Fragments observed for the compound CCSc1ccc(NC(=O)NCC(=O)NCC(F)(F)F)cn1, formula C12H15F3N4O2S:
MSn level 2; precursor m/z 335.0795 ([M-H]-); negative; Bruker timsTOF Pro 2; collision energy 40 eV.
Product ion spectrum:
HIGH (30-100%): 161.0169 155.0438 124.0102
MID (5-30%): 135.0380 181.0233 68.9962
LOW (0-5%): 115.0317 153.0491 95.0254 103.9953 134.0049
